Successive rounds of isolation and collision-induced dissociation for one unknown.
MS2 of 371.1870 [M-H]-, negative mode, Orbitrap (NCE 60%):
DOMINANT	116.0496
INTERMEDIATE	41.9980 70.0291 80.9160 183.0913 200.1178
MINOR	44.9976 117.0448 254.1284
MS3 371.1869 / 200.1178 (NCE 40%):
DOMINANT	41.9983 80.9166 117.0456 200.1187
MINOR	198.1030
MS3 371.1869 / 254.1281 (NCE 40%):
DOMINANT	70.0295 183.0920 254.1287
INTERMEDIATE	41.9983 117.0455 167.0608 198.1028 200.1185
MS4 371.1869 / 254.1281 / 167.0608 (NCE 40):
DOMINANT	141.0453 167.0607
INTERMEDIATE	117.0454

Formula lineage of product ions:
C23H23N4O-, minus C11H9NO gives C12H14N3-
C23H23N4O-, minus C8H7N gives C15H16N3O-, minus C4H9NO gives C11H7N2-
1. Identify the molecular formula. C23H24N4O
2. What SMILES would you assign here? [nH]1c(C2CCCCN2C(=O)CCn2ccc3ccccc32)nc2ccccc12
